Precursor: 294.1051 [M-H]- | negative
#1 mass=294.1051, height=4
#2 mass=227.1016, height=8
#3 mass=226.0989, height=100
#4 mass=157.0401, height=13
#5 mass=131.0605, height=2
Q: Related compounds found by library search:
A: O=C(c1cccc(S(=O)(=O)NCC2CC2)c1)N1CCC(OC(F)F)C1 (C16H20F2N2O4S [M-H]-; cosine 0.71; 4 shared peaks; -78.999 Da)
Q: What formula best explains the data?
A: C14H15F2N3O2
Q: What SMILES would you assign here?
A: O=C(Cc1n[nH]c2ccccc12)N1CCC(OC(F)F)C1
Q: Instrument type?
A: Bruker timsTOF Pro 2
Q: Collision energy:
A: 20 eV
Q: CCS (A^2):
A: 159.4
